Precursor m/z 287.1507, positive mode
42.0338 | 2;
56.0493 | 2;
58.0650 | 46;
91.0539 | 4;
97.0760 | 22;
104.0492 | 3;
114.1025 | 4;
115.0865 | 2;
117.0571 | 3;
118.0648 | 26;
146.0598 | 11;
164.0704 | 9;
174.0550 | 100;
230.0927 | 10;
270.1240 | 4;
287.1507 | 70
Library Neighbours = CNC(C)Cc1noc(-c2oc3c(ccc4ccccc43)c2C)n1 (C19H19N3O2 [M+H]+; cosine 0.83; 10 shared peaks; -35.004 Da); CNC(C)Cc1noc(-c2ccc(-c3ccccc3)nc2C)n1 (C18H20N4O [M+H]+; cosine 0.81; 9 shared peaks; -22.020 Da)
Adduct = [M+H]+
Formula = C15H18N4O2
Smiles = CNC(C)Cc1noc(-c2ccc3c(c2)CCC(=O)N3)n1
Instrument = Orbitrap ID-X
Collision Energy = stepped or merged NCE 20/30/60
